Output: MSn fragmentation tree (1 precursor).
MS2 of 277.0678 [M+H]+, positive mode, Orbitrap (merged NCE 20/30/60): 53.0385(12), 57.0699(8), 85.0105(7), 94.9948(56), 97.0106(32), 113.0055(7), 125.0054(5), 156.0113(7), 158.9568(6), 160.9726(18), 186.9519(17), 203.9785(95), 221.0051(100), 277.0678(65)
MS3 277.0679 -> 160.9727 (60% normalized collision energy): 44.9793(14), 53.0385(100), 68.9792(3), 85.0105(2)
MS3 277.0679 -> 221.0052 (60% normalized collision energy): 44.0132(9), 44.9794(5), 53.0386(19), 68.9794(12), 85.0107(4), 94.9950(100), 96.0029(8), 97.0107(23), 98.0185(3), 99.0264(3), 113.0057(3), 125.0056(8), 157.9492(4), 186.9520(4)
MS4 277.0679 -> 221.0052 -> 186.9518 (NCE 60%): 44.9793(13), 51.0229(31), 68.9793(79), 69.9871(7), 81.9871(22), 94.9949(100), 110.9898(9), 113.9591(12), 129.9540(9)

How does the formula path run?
C10H17N2O3S2+ -(C5H12N2O)-> C5H5O2S2+
C10H17N2O3S2+ -(C4H8)-> C6H9N2O3S2+ -(H6N2)-> C6H3O3S2+
formula	C10H16N2O3S2
smiles	CCC(C)NC(=O)c1cc(S(N)(=O)=O)c(C)s1
